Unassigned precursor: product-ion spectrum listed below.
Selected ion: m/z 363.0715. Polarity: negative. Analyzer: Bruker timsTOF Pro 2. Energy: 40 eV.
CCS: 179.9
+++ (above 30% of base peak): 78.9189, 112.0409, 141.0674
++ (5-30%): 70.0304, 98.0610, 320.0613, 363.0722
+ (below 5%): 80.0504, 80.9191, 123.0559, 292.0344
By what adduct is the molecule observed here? [M-H]-
Any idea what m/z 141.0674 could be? C6H9N2O2-
Which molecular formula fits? C17H21BrN2O2
Rings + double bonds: 8
Which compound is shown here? N-(4-bromo-2,2-dimethyl-2,3-dihydro-1H-inden-1-yl)-6-oxopiperidine-3-carboxamide
Output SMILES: CC1(C)Cc2c(Br)cccc2C1NC(=O)C1CCC(=O)NC1
